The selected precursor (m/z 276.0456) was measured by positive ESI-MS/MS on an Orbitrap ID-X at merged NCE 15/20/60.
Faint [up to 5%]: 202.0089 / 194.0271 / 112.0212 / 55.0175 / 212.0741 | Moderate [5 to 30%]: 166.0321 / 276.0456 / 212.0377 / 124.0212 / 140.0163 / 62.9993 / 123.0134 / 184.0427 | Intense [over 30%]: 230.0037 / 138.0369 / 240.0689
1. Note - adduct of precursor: [M+H]+
2. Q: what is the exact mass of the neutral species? 275.0383
3. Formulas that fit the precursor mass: C11H14ClNO3S (+0.1 ppm), C8H9N3O8 (-2.3 ppm), C11H12Cl2FN3 (-3.3 ppm); 24 CHNOPSFCl formulas within 5 ppm
4. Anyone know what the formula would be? C11H14ClNO3S
5. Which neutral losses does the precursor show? ClH (hydrogen chloride) to 240.0689, C2H6O (ethanol) to 230.0037
6. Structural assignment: CCOC(=O)C(=C(O)C(C)Cl)c1nc(C)cs1
